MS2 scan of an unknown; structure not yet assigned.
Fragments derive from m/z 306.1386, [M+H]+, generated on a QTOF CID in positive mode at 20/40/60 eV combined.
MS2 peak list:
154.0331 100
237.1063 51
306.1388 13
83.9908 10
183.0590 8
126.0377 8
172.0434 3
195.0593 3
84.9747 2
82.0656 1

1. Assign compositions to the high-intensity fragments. 237.1063 C12H17N2OS+, 154.0331 C7H8NOS+, 83.9908 C3H2NS+
2. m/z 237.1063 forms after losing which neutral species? C2H3N3
3. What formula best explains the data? C14H19N5OS
4. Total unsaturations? 8
5. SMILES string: CC(C)c1nc(C(=O)N2CCC(n3ccnn3)CC2)cs1
